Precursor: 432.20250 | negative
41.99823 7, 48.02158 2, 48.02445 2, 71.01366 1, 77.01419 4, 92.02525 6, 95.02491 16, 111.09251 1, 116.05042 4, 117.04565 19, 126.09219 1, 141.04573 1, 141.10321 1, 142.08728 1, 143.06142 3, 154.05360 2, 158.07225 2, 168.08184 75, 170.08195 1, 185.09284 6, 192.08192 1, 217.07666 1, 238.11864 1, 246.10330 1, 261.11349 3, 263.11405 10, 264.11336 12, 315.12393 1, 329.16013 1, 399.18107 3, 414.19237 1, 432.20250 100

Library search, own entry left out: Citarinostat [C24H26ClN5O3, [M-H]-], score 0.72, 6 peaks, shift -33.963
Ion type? [M-H]-
What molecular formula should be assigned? C24H27N5O3
Ion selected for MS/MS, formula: C24H26N5O3-
Rings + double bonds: 14
Functional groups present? amide, aniline nitrogen, benzene ring, pyrimidine
Give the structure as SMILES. O=C(CCCCCCNC(=O)c1cnc(N(c2ccccc2)c2ccccc2)nc1)NO
Instrument: Orbitrap ID-X
Collision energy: stepped or merged NCE 20/30/60
